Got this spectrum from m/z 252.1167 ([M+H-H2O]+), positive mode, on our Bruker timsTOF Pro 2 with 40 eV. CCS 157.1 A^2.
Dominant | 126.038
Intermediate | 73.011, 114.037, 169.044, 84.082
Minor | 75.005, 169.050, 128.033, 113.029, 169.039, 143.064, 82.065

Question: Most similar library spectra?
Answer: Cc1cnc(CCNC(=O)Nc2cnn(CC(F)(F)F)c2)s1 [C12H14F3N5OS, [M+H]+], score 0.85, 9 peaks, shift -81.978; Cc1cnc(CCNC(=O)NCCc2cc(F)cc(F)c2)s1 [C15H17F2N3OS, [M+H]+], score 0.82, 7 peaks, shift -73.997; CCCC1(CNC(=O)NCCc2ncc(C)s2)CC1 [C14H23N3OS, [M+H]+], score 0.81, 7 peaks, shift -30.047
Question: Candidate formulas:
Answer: C12H19N3O2S (+0.7 ppm), C12H16F5N (-1.1 ppm), C9H20FN3O3S (-3.5 ppm), C7H14F3N7O (-4.5 ppm); 20 CHNOPSFCl formulas within 10 ppm
Question: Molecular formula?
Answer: C12H19N3O2S
Question: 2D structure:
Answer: Cc1cnc(CCNC(=O)NCC(O)C2CC2)s1
